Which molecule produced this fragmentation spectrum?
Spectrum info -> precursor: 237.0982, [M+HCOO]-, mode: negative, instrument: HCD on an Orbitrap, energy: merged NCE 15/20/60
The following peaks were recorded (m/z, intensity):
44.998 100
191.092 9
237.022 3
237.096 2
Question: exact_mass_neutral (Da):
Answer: 192.0998
Question: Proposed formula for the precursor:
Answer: C9H17O7-
Question: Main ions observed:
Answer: 191.092 C8H15O5-
Question: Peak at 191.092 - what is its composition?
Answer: C8H15O5-
Question: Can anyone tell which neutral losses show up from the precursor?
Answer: CH2O2 (formic acid from the adduct) to 191.092
Question: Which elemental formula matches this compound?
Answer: C8H16O5
Question: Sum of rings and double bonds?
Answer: 1
Question: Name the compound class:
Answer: Organic oxygen compounds > Organooxygen compounds > Carbohydrates and carbohydrate conjugates
Question: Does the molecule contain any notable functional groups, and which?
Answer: alcohol
Question: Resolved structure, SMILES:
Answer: CC(O)CC1OCC(O)C(O)C1O
Question: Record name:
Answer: Pro-xylane
